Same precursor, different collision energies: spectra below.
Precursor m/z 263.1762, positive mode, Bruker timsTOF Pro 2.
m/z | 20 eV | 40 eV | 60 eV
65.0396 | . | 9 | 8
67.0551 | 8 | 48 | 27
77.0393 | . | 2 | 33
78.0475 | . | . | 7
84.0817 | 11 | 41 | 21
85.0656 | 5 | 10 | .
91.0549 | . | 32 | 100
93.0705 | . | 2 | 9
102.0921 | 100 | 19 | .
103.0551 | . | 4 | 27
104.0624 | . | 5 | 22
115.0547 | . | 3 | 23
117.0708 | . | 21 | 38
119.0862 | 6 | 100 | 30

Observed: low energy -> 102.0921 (C5H12NO+) base peak; high energy -> 91.0549 (C7H7+) base peak.
adduct: [M+H]+
fragments: 119.0862 C9H11+; 117.0708 C9H9+; 115.0547 C9H7+; 104.0624 C8H8+; 103.0551 C8H7+; 102.0921 C5H12NO+; 91.0549 C7H7+; 84.0817 C5H10N+
formula: C15H22N2O2
smiles: Cc1ccccc1CCNC(=O)NC1(CO)CCC1
